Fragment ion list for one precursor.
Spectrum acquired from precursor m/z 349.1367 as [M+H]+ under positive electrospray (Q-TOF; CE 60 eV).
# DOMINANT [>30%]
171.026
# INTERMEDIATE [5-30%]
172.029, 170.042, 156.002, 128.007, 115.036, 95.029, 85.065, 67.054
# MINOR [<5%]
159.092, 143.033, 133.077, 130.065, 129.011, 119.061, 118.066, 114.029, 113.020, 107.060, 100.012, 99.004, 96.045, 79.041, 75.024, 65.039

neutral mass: 348.1285
precursor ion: C18H19F2N2O3+
fragments: 171.026 C8H5F2O2+; 128.007 C6H2F2O+; 95.029 C6H4F+
formula: C18H18F2N2O3
rdbe: 10
groups: amide; methoxy; benzene ring; pyridine; aryl fluoride
smiles: c1c(OC)cc(F)c(C(=O)N(CC2CCCO2)c2ccncc2)c1F
